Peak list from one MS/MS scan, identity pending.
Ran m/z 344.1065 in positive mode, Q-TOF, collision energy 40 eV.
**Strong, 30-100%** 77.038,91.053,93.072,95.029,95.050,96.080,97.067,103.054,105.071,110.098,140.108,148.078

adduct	[M+H]+
neutral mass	343.0987
precursor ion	C16H20ClFNO4+
fragments	140.108 C8H14NO+; 103.054 C8H7+; 97.067 C6H9O+; 95.029 C6H4F+; 77.038 C6H5+
diagnostic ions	77.038 = phenyl
formula	C16H19ClFNO4
rdbe	7
groups	amide, alcohol, benzene ring, aryl fluoride, aryl chloride
smiles	O=C(COc1ccc(Cl)c(F)c1)NC1CC(O)C12CCOCC2
